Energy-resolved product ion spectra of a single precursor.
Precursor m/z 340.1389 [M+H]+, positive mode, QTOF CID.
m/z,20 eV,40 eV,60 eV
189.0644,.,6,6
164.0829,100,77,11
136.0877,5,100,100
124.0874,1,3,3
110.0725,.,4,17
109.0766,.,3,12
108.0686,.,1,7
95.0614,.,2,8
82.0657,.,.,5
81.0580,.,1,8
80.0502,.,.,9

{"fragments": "164.0829 C8H10N3O+, 109.0766 C6H9N2+", "formula": "C15H16F3N5O", "name": "N-methyl-N-(6-methylpyridazin-3-yl)-2-[3-(trifluoromethyl)-1H,4H,5H,6H-cyclopenta[c]pyrazol-1-yl]acetamide", "smiles": "Cc1ccc(N(C)C(=O)Cn2nc(C(F)(F)F)c3c2CCC3)nn1"}
